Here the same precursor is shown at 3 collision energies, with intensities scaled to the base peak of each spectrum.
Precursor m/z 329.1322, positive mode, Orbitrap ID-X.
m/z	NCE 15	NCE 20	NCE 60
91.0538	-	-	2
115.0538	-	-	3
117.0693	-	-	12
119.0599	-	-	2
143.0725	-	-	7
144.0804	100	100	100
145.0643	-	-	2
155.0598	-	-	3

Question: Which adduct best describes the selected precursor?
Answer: [M+H]+
Question: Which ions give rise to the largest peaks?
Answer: 144.0804 C10H10N+
Question: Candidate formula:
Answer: C18H20N2O2S
Question: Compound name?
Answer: N-[2-(1H-indol-3-yl)ethyl]-N,4-dimethylbenzenesulfonamide
Question: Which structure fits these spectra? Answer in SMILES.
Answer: Cc1ccc(S(=O)(=O)N(C)CCc2c[nH]c3ccccc23)cc1
